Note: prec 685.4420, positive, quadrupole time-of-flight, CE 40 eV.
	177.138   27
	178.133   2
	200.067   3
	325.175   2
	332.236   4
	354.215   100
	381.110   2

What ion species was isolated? [2M+Na]+
Mass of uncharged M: 331.2260
Top-ranked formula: C19H29N3O2
Please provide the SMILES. COc1ccc(CNC(=O)N2CCCC3CN(C)CCC32)cc1C
What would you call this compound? N-[(4-methoxy-3-methylphenyl)methyl]-6-methyl-decahydro-1,6-naphthyridine-1-carboxamide
